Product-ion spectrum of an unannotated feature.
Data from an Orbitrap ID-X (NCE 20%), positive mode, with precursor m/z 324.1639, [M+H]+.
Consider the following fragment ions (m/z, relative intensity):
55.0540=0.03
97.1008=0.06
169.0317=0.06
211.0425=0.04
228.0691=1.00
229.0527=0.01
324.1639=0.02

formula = C17H25NO3S
smiles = Cc1ccc(S(=O)(=O)CC(=O)NC2CCCCCC2)cc1C
